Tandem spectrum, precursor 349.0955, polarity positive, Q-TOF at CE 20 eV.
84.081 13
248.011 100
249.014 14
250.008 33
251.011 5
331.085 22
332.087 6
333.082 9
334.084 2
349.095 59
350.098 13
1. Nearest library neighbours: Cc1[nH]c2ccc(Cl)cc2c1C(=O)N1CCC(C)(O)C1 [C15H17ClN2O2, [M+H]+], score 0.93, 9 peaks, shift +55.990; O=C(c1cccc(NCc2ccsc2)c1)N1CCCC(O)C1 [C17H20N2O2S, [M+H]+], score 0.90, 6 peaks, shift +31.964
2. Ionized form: [M+H]+
3. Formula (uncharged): C17H17ClN2O4
4. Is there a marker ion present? 84.081 = tetrahydropyridinium (piperidine type)
5. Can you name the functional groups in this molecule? amide, alcohol, benzene ring, piperidine, furan, aryl chloride
6. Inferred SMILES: O=C(Nc1cccc(C(=O)N2CCCC(O)C2)c1)c1ccc(Cl)o1
